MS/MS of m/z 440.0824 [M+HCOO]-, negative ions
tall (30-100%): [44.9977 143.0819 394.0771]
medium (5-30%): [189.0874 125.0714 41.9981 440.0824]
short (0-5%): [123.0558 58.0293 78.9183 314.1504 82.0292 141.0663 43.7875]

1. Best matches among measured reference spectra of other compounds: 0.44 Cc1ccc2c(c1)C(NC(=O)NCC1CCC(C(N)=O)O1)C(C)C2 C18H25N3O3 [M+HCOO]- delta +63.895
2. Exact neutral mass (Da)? 395.0845
3. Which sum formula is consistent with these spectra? C17H22BrN3O3
4. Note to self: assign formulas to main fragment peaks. 394.0771 C17H21BrN3O3-, 143.0819 C6H11N2O2-, 125.0714 C6H9N2O-
5. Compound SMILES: NC(=O)CC1CN(C(=O)NCC2(c3cccc(Br)c3)CC2)CC1O
6. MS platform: Orbitrap ID-X
7. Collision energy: merged NCE 15/20/60
